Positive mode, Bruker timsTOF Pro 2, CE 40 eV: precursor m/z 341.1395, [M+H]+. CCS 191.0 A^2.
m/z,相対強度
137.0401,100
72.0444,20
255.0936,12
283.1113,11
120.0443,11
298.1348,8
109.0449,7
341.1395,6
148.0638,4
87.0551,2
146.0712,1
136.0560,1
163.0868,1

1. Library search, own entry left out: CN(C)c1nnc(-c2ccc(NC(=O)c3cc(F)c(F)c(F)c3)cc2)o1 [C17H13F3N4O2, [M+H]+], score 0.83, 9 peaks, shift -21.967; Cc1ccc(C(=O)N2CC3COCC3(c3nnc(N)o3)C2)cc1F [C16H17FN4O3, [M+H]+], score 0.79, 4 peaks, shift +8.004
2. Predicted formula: C18H17FN4O2
3. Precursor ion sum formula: C18H18FN4O2+
4. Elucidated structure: Cc1ccc(C(=O)Nc2ccc(-c3nnc(N(C)C)o3)cc2)cc1F
